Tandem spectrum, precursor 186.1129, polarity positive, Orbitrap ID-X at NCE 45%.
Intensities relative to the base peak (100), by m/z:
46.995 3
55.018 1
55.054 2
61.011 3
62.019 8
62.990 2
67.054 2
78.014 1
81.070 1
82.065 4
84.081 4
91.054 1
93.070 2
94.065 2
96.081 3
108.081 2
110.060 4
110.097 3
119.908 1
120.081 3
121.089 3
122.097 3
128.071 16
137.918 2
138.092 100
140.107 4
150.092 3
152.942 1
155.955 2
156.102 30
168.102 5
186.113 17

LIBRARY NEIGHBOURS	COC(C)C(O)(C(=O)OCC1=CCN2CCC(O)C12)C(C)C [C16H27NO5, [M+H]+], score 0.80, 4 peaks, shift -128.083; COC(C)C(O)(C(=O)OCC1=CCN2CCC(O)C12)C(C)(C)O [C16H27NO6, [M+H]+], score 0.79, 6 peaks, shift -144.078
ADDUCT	[M+H]+
FORMULA	C9H15NO3
FRAGMENTS	156.102 C8H14NO2+, 138.092 C8H12NO+, 128.071 C6H10NO2+
RDBE	3
CLASS	Quinuclidines / Quinuclidones
GROUPS	ketone; alcohol; tertiary amine; piperidine
SMILES	C(O)C1(CO)C(=O)C2CCN1CC2
NAME	prima-1
